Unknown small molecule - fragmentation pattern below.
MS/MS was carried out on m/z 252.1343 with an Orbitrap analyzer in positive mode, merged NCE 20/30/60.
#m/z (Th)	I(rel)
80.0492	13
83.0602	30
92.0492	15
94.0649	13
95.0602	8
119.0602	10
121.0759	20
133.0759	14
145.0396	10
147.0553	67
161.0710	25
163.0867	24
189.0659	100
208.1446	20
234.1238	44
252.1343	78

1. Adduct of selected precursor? [M+H]+
2. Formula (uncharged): C12H17N3O3
3. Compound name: rac-(2R,3R)-1-ethyl-2-(1-methyl-1H-pyrazol-5-yl)-6-oxopiperidine-3-carboxylic acid
4. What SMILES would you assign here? O=C(O)C1CCC(=O)N(CC)C1c1ccnn1C
